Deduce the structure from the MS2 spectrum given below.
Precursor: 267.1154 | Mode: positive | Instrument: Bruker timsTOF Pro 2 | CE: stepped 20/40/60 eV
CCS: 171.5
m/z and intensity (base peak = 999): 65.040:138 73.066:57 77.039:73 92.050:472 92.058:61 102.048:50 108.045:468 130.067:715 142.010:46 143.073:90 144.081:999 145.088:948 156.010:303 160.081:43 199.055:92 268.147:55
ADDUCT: [M+H]+
NEUTRAL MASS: 266.1089
PRECURSOR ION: C13H19N2O2S+
FRAGMENTS: 156.010 C6H6NO2S+; 145.088 C10H11N+; 144.081 C10H10N+; 130.067 C9H8N+; 92.050 C6H6N+
FORMULA: C13H18N2O2S
SMILES: C(C#CC)Nc1ccc(S(=O)(=O)NC(C)C)cc1
